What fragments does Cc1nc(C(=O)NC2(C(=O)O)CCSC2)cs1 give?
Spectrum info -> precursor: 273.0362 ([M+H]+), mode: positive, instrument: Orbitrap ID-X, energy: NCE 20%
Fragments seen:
S, > 30 % at m/z 227.031 [C9H11N2OS2+].
M, 5–30 % at m/z 102.037 [C4H8NS+]	144.012 [C5H6NO2S+]	209.021 [C9H9N2S2+]	273.036 [C10H13N2O3S2+].
W, ≤ 5 % at m/z 131.016 [C5H7O2S+]	143.028 [C5H7N2OS+].
